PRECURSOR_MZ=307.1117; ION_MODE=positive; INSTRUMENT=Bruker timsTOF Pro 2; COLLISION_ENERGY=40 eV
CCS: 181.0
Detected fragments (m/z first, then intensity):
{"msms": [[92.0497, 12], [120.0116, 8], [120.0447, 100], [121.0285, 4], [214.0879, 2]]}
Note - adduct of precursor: [M+H]+. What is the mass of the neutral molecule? 306.1038. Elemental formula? C15H18N2O3S. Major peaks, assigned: 120.0447 C7H6NO+, 120.0116 C3H6NO2S+, 92.0497 C6H6N+. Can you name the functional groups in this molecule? amide, benzene ring, alkyne. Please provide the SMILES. C#CCCCC(=O)Nc1ccc(C(=O)N=S(C)(C)=O)cc1.
